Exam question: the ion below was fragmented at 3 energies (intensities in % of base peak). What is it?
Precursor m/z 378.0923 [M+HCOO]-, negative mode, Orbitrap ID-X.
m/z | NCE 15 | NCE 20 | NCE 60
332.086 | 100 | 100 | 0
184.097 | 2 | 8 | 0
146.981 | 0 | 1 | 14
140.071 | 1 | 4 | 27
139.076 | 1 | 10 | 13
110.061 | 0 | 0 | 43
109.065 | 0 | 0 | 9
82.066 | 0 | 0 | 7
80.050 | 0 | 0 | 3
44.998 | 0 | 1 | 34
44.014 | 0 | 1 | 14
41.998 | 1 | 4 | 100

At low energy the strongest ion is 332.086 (C15H17ClF2NO3-), but at high energy 41.998 (CNO-) outgrows it.
Fragments	332.086 C15H17ClF2NO3-; 146.981 C6H2ClF2-; 140.071 C7H10NO2-; 139.076 C8H11O2-; 110.061 C6H8NO-; 44.014 CH2NO-; 41.998 CNO-
Formula	C15H18ClF2NO3
Smiles	O=C(NC(CCO)C1CCOCC1)c1cc(F)c(F)cc1Cl
